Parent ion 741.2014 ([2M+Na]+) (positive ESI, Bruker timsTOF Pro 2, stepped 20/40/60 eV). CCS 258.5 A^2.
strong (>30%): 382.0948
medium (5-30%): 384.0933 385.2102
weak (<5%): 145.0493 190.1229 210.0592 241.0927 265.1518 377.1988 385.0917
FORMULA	C16H17N5O3S
SMILES	Cc1cc(-c2noc(C3CCCN3S(=O)(=O)c3ccccc3)n2)n[nH]1
